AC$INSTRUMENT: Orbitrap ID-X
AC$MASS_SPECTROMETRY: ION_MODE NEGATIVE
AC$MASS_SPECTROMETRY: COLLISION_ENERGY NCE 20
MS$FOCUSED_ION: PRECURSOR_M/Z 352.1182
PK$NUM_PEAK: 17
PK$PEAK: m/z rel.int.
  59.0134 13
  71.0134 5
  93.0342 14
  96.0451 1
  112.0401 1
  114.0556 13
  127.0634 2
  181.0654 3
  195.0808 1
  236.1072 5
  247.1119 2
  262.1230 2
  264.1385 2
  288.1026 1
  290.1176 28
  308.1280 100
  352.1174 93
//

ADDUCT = [M-H]-
FORMULA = C20H19NO5
PRECURSOR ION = C20H18NO5-
FRAGMENTS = 308.1280 C19H18NO3-; 290.1176 C19H16NO2-; 114.0556 C5H8NO2-; 93.0342 C6H5O-; 59.0134 C2H3O2-
CLASS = 1-benzopyrans
SMILES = NC(CC1c2ccccc2Oc2ccccc21)(C(=O)O)C1CC1C(=O)O
